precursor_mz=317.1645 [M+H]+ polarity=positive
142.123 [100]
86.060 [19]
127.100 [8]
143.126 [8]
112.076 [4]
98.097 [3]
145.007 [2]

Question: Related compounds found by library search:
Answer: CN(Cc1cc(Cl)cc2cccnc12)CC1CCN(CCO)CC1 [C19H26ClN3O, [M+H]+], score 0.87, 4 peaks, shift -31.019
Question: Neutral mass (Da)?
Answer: 316.1569
Question: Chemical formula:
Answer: C13H24N4O3S
Question: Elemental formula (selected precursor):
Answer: C13H25N4O3S+
Question: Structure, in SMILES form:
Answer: CN(C(C)(C)CN1CCOCC1)S(=O)(=O)c1ccnn1C
Question: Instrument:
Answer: Bruker timsTOF Pro 2
Question: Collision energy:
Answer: 40 eV
Question: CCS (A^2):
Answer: 167.2
